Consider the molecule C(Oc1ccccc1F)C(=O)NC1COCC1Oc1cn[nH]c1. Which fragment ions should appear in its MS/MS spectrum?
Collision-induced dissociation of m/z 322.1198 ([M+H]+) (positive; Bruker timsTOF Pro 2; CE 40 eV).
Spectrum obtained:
abundant | 97.044, 107.061, 125.040, 135.056
less abundant | 77.039, 80.050, 84.045, 85.040, 95.029, 96.045, 98.060, 108.045, 109.040, 110.048, 111.055, 121.040, 123.055, 134.072, 153.067, 222.093
